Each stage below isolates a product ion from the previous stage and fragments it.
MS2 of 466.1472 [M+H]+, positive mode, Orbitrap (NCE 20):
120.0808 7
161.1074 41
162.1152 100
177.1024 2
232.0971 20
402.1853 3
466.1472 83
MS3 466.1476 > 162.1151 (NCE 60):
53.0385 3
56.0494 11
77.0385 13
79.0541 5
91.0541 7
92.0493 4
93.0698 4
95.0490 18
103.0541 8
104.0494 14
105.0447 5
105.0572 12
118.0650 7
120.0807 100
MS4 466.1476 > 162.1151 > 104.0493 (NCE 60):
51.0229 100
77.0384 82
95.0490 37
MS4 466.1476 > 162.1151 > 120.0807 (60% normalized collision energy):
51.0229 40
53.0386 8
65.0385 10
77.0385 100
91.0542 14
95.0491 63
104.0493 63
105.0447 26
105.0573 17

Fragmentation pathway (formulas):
C21H28N3O5S2+ -(C11H14NO5S2)-> C10H14N2+ -(C3H8N)-> C7H6N+
C21H28N3O5S2+ -(C11H14NO5S2)-> C10H14N2+ -(C2H4N)-> C8H10N+
formula	C21H27N3O5S2
smiles	COc1ccc(N2CCCCS2(=O)=O)cc1S(=O)(=O)N1CCN(c2ccccc2)CC1
